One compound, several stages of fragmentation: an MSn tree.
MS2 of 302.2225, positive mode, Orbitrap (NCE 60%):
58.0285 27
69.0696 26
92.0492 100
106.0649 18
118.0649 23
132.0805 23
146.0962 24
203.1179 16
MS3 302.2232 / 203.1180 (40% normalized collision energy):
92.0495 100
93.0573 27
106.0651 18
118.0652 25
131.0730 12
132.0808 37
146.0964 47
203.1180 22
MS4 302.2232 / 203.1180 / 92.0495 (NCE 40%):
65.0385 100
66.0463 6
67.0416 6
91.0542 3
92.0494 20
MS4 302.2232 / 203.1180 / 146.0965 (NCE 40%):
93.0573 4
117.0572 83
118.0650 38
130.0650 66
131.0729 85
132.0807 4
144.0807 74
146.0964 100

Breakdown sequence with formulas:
C18H28N3O+, minus C6H13N gives C12H15N2O+, minus C6H9NO gives C6H6N+
C18H28N3O+, minus C6H13N gives C12H15N2O+, minus C2H3NO gives C10H12N+
Q: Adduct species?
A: [M+H]+
Q: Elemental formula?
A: C18H27N3O
Q: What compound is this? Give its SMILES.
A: C1CCC(N(C)C(=O)N2CCC(Cc3cccnc3)CC2)C1
Q: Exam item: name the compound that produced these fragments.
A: N-cyclopentyl-N-methyl-4-[(pyridin-3-yl)methyl]piperidine-1-carboxamide
